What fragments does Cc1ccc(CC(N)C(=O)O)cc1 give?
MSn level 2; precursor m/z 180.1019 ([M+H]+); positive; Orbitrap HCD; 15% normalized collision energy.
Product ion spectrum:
117.070[38] "C9H9+";
121.065[47] "C8H9O+";
134.096[999] "C9H12N+";
145.065[200] "C10H9O+";
163.075[175] "C10H11O2+";
180.102[136] "C10H14NO2+"
